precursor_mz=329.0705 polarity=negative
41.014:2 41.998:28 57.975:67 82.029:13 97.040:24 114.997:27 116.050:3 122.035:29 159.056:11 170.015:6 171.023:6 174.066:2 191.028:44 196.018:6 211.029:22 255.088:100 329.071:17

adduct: [M-H]-
neutral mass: 330.0787
candidate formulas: C12H20F2O4S2 (+2.0 ppm), C15H14N4O3S (-2.7 ppm), C13H13F3N4OS (+4.7 ppm); 40 CHNOPSFCl formulas within 5 ppm
formula: C15H14N4O3S
precursor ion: C15H13N4O3S-
rdbe: 11
smiles: Cc1cc(NC(=O)CSc2nnc(Cc3ccccc3)o2)no1
instrument: Orbitrap ID-X
collision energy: NCE 15/20/60 merged
